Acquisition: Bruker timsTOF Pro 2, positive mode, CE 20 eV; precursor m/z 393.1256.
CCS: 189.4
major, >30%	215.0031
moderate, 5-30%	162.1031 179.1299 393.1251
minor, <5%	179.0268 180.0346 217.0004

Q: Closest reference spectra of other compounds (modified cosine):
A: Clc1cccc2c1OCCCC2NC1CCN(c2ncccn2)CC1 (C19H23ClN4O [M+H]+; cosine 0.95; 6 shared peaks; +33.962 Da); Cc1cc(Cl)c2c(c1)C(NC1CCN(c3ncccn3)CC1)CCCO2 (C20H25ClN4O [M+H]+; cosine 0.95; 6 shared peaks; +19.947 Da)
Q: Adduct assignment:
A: [M+H]+
Q: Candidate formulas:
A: C19H22Cl2N4O (+3.2 ppm), C14H24F3O7P (-7.3 ppm), C14H24F4N2O2S2 (-8.2 ppm), C16H22F2N2O5S (-8.7 ppm), C12H18F6N6S (-8.8 ppm); 162 CHNOPSFCl formulas within 10 ppm
Q: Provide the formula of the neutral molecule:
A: C19H22Cl2N4O
Q: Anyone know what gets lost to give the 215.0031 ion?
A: C9H14N4
Q: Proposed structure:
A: Clc1ccc2c(c1Cl)OCCCC2NC1CCN(c2ncccn2)CC1
